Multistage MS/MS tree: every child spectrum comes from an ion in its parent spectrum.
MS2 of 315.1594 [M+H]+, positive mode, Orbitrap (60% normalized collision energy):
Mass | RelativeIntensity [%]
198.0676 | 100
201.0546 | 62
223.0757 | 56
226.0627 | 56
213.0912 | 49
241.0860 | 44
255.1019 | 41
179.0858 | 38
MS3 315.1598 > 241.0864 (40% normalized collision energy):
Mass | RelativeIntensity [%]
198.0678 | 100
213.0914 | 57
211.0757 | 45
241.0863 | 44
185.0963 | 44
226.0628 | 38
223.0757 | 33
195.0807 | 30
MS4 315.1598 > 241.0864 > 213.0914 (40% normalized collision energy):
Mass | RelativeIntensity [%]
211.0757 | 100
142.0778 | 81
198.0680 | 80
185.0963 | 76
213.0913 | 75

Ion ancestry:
C19H23O4+ -(C4H10O)-> C15H13O3+ -(CO)-> C14H13O2+
formula	C19H22O4
class	Furanocoumarins
smiles	C=CC(C)(C)c1cc2cc3c(cc2oc1=O)OC(C(C)(C)O)C3
name	Rutamarin alcohol
reported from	Ruta chalepensis, Ruta graveolens, among others
